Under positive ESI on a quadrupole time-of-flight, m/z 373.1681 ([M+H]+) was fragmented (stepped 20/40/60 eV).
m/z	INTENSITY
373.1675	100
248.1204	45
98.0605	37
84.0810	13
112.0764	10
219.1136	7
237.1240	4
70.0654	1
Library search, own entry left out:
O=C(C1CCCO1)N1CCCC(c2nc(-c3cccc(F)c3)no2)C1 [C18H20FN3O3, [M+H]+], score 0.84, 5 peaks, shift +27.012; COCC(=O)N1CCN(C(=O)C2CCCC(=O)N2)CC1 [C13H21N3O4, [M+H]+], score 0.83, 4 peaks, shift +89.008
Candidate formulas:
C12H21FN10OS (+1.0 ppm), C20H25N2O3P (+1.5 ppm), C19H21FN4O3 (+2.8 ppm), C18H25FO7 (+6.4 ppm), C16H31ClFO4P (-6.5 ppm); 83 CHNOPSFCl formulas within 10 ppm
What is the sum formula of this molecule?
C19H21FN4O3
Determine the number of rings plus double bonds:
11
What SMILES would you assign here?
O=C1CCCC(C(=O)N2CCCC(c3nc(-c4ccc(F)cc4)no3)C2)N1
Chemical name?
(6R)-6-{3-[3-(4-fluorophenyl)-1,2,4-oxadiazol-5-yl]piperidine-1-carbonyl}piperidin-2-one
